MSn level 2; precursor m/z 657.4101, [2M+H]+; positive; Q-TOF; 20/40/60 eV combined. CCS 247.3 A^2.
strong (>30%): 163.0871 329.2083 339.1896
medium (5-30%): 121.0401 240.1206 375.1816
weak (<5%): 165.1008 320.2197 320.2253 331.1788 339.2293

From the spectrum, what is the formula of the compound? C17H24N6O. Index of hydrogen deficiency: 9. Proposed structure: C(C1CCN(C(=O)c2ccc(NC(C)C)nc2)CC1)n1ccnn1. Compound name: N-(propan-2-yl)-5-{4-[(1H-1,2,3-triazol-1-yl)methyl]piperidine-1-carbonyl}pyridin-2-amine.
